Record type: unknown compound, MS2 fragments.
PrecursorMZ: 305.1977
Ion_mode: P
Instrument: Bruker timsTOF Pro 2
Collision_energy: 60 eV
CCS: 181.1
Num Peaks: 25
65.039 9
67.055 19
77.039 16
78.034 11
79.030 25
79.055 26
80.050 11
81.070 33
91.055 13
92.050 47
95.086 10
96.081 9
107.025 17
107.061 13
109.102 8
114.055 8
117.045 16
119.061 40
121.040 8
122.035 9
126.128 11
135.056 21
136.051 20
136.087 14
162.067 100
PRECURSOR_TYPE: [M+H]+
Deduce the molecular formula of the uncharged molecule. C16H24N4O2
Proposed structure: CCCC1(CO)CCN(C(=O)Nc2ccc(C3CC3)nn2)C1
